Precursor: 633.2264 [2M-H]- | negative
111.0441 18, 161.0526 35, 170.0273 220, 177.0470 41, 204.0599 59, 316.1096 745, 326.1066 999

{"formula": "C16H16FN3O3", "fragments": "161.0526 C9H6FN2-", "smiles": "O=C(O)CC(NC(=O)c1cnn(-c2ccccc2F)c1)C1CC1", "name": "3-cyclopropyl-3-{[1-(2-fluorophenyl)-1H-pyrazol-4-yl]formamido}propanoic acid", "instrument": "Bruker timsTOF Pro 2", "collision_energy": "20/40/60 eV combined", "ccs": "234.2"}
